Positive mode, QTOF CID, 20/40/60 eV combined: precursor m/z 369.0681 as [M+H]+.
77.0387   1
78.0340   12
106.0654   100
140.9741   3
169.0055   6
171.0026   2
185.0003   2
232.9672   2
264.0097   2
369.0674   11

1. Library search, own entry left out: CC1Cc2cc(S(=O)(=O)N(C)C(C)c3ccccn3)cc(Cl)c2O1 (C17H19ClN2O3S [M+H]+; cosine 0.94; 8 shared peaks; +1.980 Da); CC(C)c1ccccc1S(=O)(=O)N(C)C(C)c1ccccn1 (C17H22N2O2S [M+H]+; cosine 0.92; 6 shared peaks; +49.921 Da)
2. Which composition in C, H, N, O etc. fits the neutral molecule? C16H17ClN2O4S
3. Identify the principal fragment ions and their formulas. 169.0055 C8H6ClO2+, 106.0654 C7H8N+, 78.0340 C5H4N+
4. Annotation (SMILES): CC(c1ccccn1)N(C)S(=O)(=O)c1cc2c(cc1Cl)OCCO2
